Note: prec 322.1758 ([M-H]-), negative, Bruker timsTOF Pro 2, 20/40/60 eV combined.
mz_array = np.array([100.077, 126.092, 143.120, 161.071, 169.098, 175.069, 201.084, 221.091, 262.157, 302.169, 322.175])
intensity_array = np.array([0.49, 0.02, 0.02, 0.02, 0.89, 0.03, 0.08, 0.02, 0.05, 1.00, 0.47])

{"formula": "C14H24F3N3O2", "name": "N-(propan-2-yl)-3-{[3-(trifluoromethyl)piperidine-1-carbonyl]amino}butanamide", "smiles": "CC(C)NC(=O)CC(C)NC(=O)N1CCCC(C(F)(F)F)C1"}
